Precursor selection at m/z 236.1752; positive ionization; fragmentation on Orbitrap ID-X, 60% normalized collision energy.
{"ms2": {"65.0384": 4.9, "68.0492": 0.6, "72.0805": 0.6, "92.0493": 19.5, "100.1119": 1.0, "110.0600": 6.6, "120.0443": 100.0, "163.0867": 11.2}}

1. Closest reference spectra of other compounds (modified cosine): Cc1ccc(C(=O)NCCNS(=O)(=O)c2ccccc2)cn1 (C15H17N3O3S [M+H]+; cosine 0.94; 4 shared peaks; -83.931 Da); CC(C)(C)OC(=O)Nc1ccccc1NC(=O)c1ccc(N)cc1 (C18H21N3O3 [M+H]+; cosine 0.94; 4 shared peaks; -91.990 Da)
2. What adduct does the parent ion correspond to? [M+H]+
3. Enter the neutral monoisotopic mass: 235.1685
4. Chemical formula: C13H21N3O
5. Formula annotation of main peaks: 163.0867 C9H11N2O+; 120.0443 C7H6NO+; 110.0600 C6H8NO+; 92.0493 C6H6N+; 65.0384 C5H5+
6. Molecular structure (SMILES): CCN(CC)CCNC(=O)c1ccc(N)cc1
7. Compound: Procainamide
